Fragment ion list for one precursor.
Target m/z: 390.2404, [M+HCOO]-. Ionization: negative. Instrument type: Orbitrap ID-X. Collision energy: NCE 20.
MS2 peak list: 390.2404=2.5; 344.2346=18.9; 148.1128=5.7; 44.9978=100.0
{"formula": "C20H31N3O2", "smiles": "CC(C)(C)c1ccc(NC(=O)NCC2(N3CCOCC3)CCC2)cc1"}
